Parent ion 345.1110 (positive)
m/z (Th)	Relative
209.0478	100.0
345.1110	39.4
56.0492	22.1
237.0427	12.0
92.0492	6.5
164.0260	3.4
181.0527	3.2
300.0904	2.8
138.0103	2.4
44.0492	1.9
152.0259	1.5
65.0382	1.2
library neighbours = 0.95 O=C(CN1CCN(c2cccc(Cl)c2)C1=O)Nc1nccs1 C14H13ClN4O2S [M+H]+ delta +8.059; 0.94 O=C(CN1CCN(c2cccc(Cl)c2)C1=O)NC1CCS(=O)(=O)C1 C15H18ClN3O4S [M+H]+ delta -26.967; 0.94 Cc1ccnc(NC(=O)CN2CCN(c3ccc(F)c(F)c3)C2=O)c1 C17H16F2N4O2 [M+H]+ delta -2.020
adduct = [M+H]+
neutral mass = 344.1040
formula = C17H17ClN4O2
groups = amide; urea; benzene ring; pyridine; aryl chloride
smiles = O=C(CN1CCN(c2cccc(Cl)c2)C1=O)NCc1cccnc1
instrument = Orbitrap ID-X
collision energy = stepped or merged NCE 20/30/60
